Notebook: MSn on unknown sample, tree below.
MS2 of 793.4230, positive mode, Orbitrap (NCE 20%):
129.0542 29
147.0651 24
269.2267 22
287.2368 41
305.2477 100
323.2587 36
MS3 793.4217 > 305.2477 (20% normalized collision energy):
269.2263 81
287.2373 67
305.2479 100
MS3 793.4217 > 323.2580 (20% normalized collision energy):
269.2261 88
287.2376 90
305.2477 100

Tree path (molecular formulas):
C38H65O17+ -(C18H32O15)-> C20H33O2+
C38H65O17+ -(C18H30O14)-> C20H35O3+
adduct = [M+H]+
formula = C38H64O17
smiles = C1(O)C(OC2C(CO)OC(OC3CCC4(C)C5CCC(C)(C(CO)OC6OC(CO)C(O)C(O)C6O)CC5=CCC4C3(C)C)C(O)C2O)OC(C)C(O)C1O
